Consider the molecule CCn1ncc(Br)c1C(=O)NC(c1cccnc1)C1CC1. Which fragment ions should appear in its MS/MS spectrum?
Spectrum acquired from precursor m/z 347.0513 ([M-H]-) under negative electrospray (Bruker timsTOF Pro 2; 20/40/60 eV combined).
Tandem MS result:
78.9193=49 <Br->
116.9212=6
117.9296=2
144.9400=100 <C3H2BrN2->
145.9603=24
172.9717=84 <C5H6BrN2->
173.0716=17 <C10H9N2O->
347.0526=25 <C15H16BrN4O->
CCS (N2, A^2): 171.0
